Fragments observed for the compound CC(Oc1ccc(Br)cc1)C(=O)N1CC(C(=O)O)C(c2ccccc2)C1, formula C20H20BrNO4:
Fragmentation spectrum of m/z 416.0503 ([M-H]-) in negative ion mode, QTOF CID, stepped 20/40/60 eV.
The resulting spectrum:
416.050 100 C20H19BrNO4-
300.040 3 C16H15BrN-
241.982 65 C9H9BrNO2-
190.088 3 C11H12NO2-
170.945 47 C6H4BrO-
169.961 12
117.070 24 C9H9-
78.919 13 Br-
Ion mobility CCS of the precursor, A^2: 203.1
